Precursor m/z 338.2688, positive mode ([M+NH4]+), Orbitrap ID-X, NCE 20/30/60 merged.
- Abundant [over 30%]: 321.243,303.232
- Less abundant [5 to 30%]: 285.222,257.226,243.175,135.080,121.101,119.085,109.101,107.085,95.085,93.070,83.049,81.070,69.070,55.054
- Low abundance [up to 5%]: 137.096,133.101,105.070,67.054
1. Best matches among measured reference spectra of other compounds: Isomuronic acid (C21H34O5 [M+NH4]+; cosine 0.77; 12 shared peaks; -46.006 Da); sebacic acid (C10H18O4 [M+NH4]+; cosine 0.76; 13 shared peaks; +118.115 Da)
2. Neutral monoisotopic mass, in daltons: 320.2351
3. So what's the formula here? C20H32O3
4. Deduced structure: CC1=CC(=O)CC2C1(C)CCC(C)C2(C)CCC(C)CC(=O)O
5. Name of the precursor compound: DITERPENE DERIV 329
6. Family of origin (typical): Asteraceae
